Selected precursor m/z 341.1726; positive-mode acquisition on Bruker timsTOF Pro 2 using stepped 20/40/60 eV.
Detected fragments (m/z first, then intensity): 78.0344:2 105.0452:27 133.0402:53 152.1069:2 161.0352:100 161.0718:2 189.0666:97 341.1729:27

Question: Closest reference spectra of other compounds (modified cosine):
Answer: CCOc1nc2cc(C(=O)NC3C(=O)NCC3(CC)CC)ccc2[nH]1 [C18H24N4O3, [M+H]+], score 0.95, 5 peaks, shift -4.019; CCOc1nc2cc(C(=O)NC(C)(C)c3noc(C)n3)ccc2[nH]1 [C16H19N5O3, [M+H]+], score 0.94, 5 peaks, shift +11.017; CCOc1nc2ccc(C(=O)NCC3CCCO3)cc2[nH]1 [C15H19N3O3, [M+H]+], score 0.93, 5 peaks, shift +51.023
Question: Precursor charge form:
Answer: [M+H]+
Question: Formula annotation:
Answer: C17H20N6O2
Question: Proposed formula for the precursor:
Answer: C17H21N6O2+
Question: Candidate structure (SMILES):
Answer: CCOc1nc2cc(C(=O)NCc3ccnc(N(C)C)n3)ccc2[nH]1
